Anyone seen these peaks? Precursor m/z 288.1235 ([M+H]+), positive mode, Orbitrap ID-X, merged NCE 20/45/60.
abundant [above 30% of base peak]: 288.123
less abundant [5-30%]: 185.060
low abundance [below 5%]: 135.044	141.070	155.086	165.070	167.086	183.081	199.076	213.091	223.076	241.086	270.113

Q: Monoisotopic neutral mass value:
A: 287.1158
Q: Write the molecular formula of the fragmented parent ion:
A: C16H18NO4+
Q: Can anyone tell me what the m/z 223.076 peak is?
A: C15H11O2+
Q: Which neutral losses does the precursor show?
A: H2O (water) to 270.113
Q: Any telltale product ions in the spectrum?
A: 135.044 = methylenedioxybenzyl or methoxybenzoyl
Q: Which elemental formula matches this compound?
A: C16H17NO4
Q: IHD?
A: 9
Q: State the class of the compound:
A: Organoheterocyclic compounds / Benzazepines
Q: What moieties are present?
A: alcohol; tertiary amine; benzene ring
Q: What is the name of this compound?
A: Hippagine
Q: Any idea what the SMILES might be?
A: OC1C=C2C3CN(Cc4cc5c(cc43)OCO5)C2CC1O
Q: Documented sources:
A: Pancratium maritimum, Pancratium canariense, Pancratium sickenbergeri, Hippeastrum vittatum
